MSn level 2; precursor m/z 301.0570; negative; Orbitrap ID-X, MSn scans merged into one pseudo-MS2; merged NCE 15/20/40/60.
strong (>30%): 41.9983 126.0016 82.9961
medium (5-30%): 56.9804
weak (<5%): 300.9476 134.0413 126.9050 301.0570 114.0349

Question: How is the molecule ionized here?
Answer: [M-H]-
Question: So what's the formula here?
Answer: C14H11FN4OS
Question: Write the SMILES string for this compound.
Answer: O=C(NCc1cn(-c2ccc(F)cc2)nn1)c1cccs1
